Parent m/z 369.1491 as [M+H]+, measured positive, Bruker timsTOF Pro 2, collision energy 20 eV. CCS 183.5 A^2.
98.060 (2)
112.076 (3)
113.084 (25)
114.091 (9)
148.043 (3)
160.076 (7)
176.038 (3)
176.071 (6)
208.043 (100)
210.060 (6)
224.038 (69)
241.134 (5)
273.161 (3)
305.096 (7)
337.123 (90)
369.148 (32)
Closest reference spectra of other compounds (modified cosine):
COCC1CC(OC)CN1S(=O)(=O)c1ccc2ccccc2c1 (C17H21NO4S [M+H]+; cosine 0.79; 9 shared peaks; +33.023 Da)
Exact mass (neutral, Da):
368.1406
MolecularFormula:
C17H24N2O5S
Major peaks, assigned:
337.123 C16H21N2O4S+, 305.096 C15H17N2O3S+, 224.038 C10H10NO3S+, 210.060 C10H12NO2S+, 208.043 C10H10NO2S+, 160.076 C10H10NO+, 114.091 C6H12NO+, 113.084 C6H11NO+
Losses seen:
CH4O (methanol) to 337.123
Structure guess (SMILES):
COCC1CC(OC)CN1S(=O)(=O)c1ccc(N2CCCC2=O)cc1
Q: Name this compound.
1-(4-{[(2S,4S)-4-methoxy-2-(methoxymethyl)pyrrolidin-1-yl]sulfonyl}phenyl)pyrrolidin-2-one
